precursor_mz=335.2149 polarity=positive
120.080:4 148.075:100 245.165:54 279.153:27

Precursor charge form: [M+H]+. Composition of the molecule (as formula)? C19H30N2OS. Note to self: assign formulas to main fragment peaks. 279.153 C15H23N2OS+, 245.165 C15H21N2O+, 148.075 C9H10NO+. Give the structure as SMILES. CN(C)c1cccc(C(=O)N2CCCCC2CSC(C)(C)C)c1. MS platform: Orbitrap ID-X. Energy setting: 30% (normalized).
